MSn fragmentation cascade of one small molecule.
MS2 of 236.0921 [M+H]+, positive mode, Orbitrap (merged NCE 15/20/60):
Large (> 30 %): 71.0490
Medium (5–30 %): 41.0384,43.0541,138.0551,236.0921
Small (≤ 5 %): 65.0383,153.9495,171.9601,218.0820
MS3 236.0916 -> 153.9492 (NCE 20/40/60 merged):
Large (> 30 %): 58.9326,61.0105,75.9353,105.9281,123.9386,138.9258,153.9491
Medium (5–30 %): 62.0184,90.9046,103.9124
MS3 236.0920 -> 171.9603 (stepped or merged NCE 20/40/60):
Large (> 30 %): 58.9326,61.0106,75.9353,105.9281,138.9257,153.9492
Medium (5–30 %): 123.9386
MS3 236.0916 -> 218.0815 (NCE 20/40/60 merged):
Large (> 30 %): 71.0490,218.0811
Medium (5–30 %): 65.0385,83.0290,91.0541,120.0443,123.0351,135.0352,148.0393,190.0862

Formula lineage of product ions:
C12H14NO4+ -(H2O)-> C12H12NO3+
{"formula": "C12H13NO4", "smiles": "O=C(O)c1cccc(NC(=O)C2CCCO2)c1"}
